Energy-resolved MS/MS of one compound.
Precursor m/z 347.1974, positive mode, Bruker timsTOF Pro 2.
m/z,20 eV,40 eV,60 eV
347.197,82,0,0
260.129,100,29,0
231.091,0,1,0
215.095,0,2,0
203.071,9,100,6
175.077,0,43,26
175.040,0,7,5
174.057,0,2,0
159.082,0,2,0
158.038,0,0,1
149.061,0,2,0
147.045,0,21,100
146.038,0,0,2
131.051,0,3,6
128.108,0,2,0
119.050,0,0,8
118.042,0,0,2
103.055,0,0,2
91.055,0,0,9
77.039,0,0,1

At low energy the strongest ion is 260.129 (C15H18NO3+), but at high energy 147.045 (C9H7O2+) outgrows it.
Note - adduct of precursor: [M+H]+
Fragment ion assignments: 260.129 C15H18NO3+; 203.071 C12H11O3+; 175.077 C11H11O2+; 147.045 C9H7O2+
State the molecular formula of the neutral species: C19H26N2O4
Please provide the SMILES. CCOc1ccc2c(c1)C=C(C(=O)NCC(C)N1CCOCC1)CO2
What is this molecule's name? 6-ethoxy-N-[2-(morpholin-4-yl)propyl]-2H-chromene-3-carboxamide
